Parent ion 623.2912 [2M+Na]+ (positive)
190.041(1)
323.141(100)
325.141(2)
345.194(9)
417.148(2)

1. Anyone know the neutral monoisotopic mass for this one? 300.1508
2. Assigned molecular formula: C14H24N2O3S
3. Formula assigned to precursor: C28H48N4NaO6S2+
4. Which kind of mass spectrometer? Bruker timsTOF Pro 2
5. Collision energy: stepped 20/40/60 eV
6. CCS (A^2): 240.1
